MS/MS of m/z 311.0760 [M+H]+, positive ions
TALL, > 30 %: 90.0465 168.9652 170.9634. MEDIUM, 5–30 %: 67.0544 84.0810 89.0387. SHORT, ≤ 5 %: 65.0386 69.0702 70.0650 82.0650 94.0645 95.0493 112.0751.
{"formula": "C14H19BrN2O", "fragments": "168.9652 C7H6Br+; 90.0465 C7H6+; 89.0387 C7H5+", "smiles": "c1(Br)ccccc1CN(C)C(=O)C1CCCC1N", "instrument": "Bruker timsTOF Pro 2", "collision_energy": "60 eV", "ccs": "161.4"}
